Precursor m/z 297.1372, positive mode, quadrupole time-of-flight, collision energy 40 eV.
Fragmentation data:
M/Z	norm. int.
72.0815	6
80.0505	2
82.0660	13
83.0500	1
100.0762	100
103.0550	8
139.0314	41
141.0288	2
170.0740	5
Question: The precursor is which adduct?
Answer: [M+H]+
Question: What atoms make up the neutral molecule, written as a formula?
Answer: C15H21ClN2O2
Question: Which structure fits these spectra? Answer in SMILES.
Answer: CC1OCCNC1C(=O)N(C)CCc1ccc(Cl)cc1
